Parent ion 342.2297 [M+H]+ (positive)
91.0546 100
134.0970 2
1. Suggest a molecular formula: C19H27N5O
2. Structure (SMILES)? CCn1cnnc1C1CCN(C(=O)CN(C)Cc2ccccc2)CC1
3. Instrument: Bruker timsTOF Pro 2
4. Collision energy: 60 eV
5. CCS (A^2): 177.0
